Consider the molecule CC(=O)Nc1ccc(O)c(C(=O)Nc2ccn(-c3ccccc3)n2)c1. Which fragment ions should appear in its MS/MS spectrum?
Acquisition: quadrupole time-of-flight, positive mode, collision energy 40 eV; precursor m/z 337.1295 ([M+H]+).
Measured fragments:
1) 108.0448,4 [C6H6NO+]
2) 118.0653,5 [C8H8N+]
3) 133.0761,7 [C8H9N2+]
4) 143.0606,7 [C9H7N2+]
5) 160.0874,100 [C9H10N3+]
6) 178.0500,11 [C9H8NO3+]
7) 277.1088,4 [C16H13N4O+]
8) 319.1193,19 [C18H15N4O2+]
Ion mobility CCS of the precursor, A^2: 185.3
